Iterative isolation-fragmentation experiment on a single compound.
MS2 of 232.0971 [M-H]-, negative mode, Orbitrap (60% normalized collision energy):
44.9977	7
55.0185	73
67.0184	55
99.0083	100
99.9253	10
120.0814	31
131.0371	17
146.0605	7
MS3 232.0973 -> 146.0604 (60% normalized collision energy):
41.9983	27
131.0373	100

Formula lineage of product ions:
C13H14NO3- -(C4H6O2)-> C9H8NO-
{"formula": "C13H15NO3", "smiles": "O=C(O)C1CC(=O)N(c2ccccc2CC)C1"}
